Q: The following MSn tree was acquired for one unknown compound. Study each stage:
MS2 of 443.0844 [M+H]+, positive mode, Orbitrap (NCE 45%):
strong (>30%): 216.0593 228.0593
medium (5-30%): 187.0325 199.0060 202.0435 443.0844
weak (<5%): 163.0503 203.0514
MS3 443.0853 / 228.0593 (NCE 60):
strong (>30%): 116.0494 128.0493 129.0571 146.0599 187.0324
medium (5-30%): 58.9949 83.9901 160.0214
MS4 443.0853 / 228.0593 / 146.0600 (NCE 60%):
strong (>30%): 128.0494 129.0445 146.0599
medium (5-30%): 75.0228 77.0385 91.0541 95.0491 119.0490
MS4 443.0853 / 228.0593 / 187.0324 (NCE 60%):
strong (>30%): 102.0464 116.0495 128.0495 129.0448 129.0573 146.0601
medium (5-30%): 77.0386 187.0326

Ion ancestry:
C20H19N4O4S2+, minus C8H9NO4S gives C12H10N3S+, minus C2H3N gives C10H7N2S+
Which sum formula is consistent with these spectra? C20H18N4O4S2. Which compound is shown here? N-({2-METHYL-6-PHENYLIMIDAZO[2,1-B][1,3,4]THIADIAZOL-5-YL}METHYL)-2,3-DIHYDRO-1,4-BENZODIOXINE-6-SULFONAMIDE. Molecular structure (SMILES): Cc1nn2c(CNS(=O)(=O)c3ccc4c(c3)OCCO4)c(-c3ccccc3)nc2s1.
